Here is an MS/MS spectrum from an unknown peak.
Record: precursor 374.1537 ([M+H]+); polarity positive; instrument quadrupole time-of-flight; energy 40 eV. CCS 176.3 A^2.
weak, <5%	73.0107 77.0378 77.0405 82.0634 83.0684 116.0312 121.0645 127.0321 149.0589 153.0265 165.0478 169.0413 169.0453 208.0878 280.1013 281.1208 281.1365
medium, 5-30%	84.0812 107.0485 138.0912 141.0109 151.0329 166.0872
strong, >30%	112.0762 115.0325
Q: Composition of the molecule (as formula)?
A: C19H23N3O3S
Q: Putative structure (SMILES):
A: Cc1cnc(NC(=O)C2CCN(C(=O)CCOc3ccccc3)CC2)s1
